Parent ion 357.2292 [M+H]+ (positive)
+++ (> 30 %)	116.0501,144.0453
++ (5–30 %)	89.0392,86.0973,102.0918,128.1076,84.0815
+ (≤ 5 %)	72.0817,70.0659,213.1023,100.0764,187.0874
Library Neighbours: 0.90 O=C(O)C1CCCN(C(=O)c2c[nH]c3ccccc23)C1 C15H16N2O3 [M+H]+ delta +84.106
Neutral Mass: 356.2212
Formula: C20H28N4O2
Smiles: CCN1CCOC(CN2CCN(C(=O)c3ccc(C#N)cc3C)CC2)C1
Instrument: Bruker timsTOF Pro 2
Collision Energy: 60 eV
Ccs: 194.6
